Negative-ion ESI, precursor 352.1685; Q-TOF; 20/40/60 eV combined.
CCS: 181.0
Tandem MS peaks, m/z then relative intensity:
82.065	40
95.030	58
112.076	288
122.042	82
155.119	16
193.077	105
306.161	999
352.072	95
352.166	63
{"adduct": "[M+HCOO]-", "neutral_mass": "307.1696", "candidate_formulas": "C17H26NO2P (+0.6 ppm), C16H22FN3O2 (+2.3 ppm), C16H25N3OS (-5.0 ppm); 15 CHNOPSFCl formulas within 10 ppm", "formula": "C16H22FN3O2", "fragments": "306.161 C16H21FN3O2-, 122.042 C7H5FN-, 112.076 C6H10NO-, 95.030 C6H4F-, 82.065 C5H8N-", "smiles": "O=C(NCCN1CCCCCC1=O)NCc1ccc(F)cc1"}
